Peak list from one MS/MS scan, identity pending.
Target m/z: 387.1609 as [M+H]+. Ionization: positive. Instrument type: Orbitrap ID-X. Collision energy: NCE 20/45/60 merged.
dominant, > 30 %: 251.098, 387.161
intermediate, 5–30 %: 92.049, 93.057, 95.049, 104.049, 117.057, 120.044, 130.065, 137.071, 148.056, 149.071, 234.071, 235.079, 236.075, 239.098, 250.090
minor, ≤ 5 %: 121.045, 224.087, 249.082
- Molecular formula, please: C23H19FN4O
- Output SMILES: c1(CNC(=O)Cc2cccnc2)cn(-c2ccccc2)nc1-c1ccc(F)cc1
